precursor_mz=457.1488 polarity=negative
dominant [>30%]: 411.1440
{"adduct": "[M+HCOO]-", "neutral_mass": "412.1511", "candidate_formulas": "C13H26Cl2N8O3 (+0.3 ppm), C22H19F3N4O (-1.2 ppm), C18H25ClN4O5 (-1.8 ppm), C15H28N2O9S (-2.3 ppm), C15H25FN2O10 (+3.1 ppm); 80 CHNOPSFCl formulas within 5 ppm", "formula": "C22H19F3N4O", "smiles": "C1CC(C(=O)Nc2cc(F)cc(F)c2)CN(c2ccnc(-c3ccc(F)cc3)n2)C1", "instrument": "Orbitrap ID-X", "collision_energy": "NCE 20"}
